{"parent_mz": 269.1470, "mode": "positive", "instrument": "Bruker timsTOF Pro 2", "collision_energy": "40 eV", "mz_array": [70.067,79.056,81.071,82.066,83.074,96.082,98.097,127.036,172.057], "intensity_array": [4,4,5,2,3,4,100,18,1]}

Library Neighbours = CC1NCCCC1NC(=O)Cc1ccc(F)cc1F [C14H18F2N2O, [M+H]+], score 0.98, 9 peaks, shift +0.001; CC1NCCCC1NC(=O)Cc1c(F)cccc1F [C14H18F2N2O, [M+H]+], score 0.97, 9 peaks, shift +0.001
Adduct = [M+H]+
Neutral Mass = 268.1387
Formula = C14H18F2N2O
Fragments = 127.036 C7H5F2+; 98.097 C6H12N+; 96.082 C6H10N+; 83.074 C5H9N+; 81.071 C6H9+; 70.067 C4H8N+
Name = 2-(2,3-difluorophenyl)-N-(2-methylpiperidin-3-yl)acetamide
Smiles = c1(F)cccc(CC(=O)NC2CCCNC2C)c1F
